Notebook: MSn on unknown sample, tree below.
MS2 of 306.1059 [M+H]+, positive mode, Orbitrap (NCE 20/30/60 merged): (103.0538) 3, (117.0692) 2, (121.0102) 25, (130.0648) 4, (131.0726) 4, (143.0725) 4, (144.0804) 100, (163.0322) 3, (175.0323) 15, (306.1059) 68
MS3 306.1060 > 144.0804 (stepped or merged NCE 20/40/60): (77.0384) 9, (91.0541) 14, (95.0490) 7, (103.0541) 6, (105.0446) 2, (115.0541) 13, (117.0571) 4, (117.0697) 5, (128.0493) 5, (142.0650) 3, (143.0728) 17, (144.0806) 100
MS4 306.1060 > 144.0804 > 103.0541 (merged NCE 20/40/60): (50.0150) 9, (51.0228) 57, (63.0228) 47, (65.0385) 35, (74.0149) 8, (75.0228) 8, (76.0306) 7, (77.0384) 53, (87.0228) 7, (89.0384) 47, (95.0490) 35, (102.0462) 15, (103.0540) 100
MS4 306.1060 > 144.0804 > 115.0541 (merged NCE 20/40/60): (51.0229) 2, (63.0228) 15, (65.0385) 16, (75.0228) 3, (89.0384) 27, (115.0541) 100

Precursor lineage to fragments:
C18H16N3S+ -(C8H6N2S)-> C10H10N+ -(C2H3N)-> C8H7+
C18H16N3S+ -(C8H6N2S)-> C10H10N+ -(CH3N)-> C9H7+
{"formula": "C18H15N3S", "smiles": "Cc1cc2ccccc2n1Cc1nnc(-c2ccccc2)s1"}
